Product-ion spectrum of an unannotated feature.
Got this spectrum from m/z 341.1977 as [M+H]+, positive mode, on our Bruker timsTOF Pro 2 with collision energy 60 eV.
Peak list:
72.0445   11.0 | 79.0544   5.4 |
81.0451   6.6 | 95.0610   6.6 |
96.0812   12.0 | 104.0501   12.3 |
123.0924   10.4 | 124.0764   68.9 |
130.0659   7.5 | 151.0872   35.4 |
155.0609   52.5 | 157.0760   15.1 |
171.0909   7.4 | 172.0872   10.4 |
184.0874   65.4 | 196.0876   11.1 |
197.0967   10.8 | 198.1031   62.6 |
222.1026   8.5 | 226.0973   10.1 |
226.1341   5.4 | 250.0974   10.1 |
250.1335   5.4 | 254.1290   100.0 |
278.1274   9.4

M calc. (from [M+H]+): 341.1977 - 1.0073 = 340.1904 Da
Even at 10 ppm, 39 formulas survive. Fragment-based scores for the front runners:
C19H24N4O2 +1.5 ppm, 95%
C9H22F2N10O2 +2.6 ppm, 85%
C12H21FN10O +6.0 ppm, 62%
C15H20N10 +9.4 ppm, 77%
Result: C19H24N4O2 explains the most MS/MS signal at +1.5 ppm, RDBE 10.
Diagnostic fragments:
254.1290 C15H16N3O+, loss of C4H9NO
198.1031 C12H12N3+, loss of C7H13NO2
184.0874 C11H10N3+, loss of C8H15NO2
155.0609 C10H7N2+, loss of C9H18N2O2
124.0764 C7H10NO+, loss of C12H15N3O
Substructures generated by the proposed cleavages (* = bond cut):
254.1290 *C1(O)CCCN(c2ccnc(-c3ccccc3)n2)C1
155.0609 *c1ccnc(-c2ccccc2)n1
Conclusion: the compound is N(C)(C)C(=O)CC1(O)CCCN(c2ccnc(-c3ccccc3)n2)C1, formula C19H24N4O2.
